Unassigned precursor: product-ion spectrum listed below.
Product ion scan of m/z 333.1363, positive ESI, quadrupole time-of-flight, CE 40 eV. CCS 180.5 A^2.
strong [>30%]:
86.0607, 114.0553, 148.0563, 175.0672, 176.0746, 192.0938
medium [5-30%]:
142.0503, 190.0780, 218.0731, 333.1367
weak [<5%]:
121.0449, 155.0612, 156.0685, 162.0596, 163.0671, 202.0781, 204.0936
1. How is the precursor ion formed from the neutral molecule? [M+H]+
2. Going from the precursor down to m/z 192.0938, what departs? C6H7NO3
3. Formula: C16H17FN4O3
4. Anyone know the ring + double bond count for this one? 10
5. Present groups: amide; lactam; benzene ring; morpholine; imidazole; aryl fluoride
6. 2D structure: O=C(CN1CCOCC1=O)NCc1ccc(-n2ccnc2)c(F)c1
